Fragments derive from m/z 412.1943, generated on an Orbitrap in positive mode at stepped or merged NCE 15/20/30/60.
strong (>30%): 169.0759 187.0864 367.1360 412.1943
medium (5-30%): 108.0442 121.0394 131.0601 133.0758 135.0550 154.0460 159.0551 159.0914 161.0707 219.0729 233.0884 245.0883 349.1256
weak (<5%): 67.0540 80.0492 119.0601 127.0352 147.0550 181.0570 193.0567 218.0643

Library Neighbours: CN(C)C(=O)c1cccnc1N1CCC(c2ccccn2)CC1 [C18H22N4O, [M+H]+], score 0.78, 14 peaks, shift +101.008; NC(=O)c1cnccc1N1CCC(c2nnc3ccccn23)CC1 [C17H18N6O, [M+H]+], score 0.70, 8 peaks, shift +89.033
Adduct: [M+H]+
Candidate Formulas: C22H23F2N5O (-0.1 ppm), C16H28ClF6N3 (-1.4 ppm), C12H29F4N7S2 (+2.0 ppm), C15H30ClN5O6 (-3.5 ppm); 44 CHNOPSFCl formulas within 5 ppm
Formula: C22H23F2N5O
Fragments: 367.1360 C20H17F2N4O+, 187.0864 C11H11N2O+, 169.0759 C11H9N2+
Groups: amide, benzene ring, pyridine, piperidine, imidazole, aryl fluoride
Smiles: CN(C)C(=O)c1cccnc1N1CCC(c2ncc(-c3ccc(F)c(F)c3)[nH]2)CC1
